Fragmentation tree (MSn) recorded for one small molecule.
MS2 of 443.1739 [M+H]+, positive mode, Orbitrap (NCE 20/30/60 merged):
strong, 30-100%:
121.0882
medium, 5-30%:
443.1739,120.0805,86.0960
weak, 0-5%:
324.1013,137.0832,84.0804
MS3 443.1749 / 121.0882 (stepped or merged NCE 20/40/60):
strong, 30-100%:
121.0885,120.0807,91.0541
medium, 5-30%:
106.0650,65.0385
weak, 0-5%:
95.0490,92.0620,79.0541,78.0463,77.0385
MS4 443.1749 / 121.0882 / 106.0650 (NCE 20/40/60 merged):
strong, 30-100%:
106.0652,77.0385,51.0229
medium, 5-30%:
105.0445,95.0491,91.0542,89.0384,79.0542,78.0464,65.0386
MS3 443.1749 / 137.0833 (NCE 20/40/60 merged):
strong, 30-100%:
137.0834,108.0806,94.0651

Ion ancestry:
C22H27N4O4S+, minus C14H16N3O4S gives C8H11N+, minus CH3 gives C7H8N+
Formula: C22H26N4O4S. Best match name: N,2-DIMETHYL-N-(4-METHYLPHENYL)-5-[4-(PIPERIDINE-1-CARBONYL)-1H-PYRAZOL-5-YL]FURAN-3-SULFONAMIDE. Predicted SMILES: Cc1ccc(N(C)S(=O)(=O)c2cc(-c3[nH]ncc3C(=O)N3CCCCC3)oc2C)cc1.
